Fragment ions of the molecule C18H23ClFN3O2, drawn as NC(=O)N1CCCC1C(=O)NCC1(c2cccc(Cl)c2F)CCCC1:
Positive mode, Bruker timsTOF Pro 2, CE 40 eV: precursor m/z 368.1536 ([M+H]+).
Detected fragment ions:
70.066, 53 / 81.070, 4 / 98.061, 4 / 113.071, 64 / 114.056, 6 / 125.071, 4 / 133.045, 2 / 134.053, 5 / 141.066, 38 / 143.006, 100 / 157.023, 9 / 169.022, 29 / 211.069, 19 / 228.096, 16 / 325.148, 9
CCS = 180.2
